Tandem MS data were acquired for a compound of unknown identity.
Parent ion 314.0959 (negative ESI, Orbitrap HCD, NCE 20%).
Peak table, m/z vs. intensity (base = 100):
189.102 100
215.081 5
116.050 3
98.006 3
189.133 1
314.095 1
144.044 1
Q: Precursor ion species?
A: [M-H]-
Q: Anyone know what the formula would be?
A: C16H17N3O2S
Q: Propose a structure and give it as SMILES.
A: CCNC(=O)C1Cc2ccccc2N1C(=O)Nc1cccs1
